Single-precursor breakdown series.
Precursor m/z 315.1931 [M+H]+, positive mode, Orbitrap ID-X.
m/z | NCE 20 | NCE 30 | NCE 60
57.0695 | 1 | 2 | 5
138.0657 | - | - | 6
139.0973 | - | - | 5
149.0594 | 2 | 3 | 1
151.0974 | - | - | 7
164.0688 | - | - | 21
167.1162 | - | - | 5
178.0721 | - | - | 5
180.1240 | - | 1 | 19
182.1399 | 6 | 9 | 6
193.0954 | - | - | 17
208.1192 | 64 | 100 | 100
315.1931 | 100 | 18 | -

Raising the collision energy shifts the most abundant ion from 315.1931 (C16H23N6O+) to 208.1192 (C9H14N5O+).
- Molecular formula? C16H22N6O
- Tentative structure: Cc1ccccc1NC(=O)Nc1cnc(N(C)C)nc1N(C)C
